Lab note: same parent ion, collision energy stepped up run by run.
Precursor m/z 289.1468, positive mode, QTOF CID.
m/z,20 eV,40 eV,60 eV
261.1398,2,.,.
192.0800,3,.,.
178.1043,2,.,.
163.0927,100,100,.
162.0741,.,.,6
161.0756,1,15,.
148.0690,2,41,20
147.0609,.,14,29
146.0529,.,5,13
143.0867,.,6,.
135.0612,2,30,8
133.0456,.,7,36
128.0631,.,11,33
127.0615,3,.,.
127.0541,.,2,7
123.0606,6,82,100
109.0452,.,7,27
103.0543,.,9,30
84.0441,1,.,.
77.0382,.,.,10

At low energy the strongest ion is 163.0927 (C11H12F+), but at high energy 123.0606 (C8H8F+) outgrows it.
What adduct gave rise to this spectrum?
[M+H]+
MS2 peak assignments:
163.0927 C11H12F+; 161.0756 C11H10F+; 148.0690 C10H9F+; 147.0609 C10H8F+; 146.0529 C10H7F+; 135.0612 C9H8F+; 133.0456 C9H6F+; 123.0606 C8H8F+
Determine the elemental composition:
C15H17FN4O
SMILES:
Cc1cc(C(NC(=O)c2cn(C)nn2)C2CC2)ccc1F
